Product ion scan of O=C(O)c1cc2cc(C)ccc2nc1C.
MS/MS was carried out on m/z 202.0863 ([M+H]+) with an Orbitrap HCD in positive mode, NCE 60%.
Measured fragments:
**tall (above 30% of base peak)** 156.080 [C11H10N+],129.070,141.057 [C10H7N+],158.096 [C11H12N+],128.062,115.054
**medium (5-30%)** 157.088 [C11H11N+],143.073 [C10H9N+],142.065 [C10H8N+],91.054,202.086 [C12H12NO2+],154.065 [C11H8N+],160.075 [C10H10NO+],116.049,145.065,155.073 [C11H9N+]
**short (below 5%)** 130.065 [C9H8N+],116.062,184.076 [C12H10NO+]
